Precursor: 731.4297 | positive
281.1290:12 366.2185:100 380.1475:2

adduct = [2M+H]+
formula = C22H27N3O2
precursor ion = C44H55N6O4+
smiles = CN(C)c1cccc(C(=O)NCc2ccc(C(=O)N3CCCCC3)cc2)c1
instrument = Bruker timsTOF Pro 2
collision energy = 40 eV
ccs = 274.3
